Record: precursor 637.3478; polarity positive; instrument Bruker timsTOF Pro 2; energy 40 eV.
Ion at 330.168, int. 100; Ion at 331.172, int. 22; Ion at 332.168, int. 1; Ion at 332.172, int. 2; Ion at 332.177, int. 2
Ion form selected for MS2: [2M+Na]+
Neutral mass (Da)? 307.1784
What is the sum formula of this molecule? C17H25NO4
PRECURSOR_FORMULA: C34H50N2NaO8+
Annotate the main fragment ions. 330.168 C17H25NNaO4+
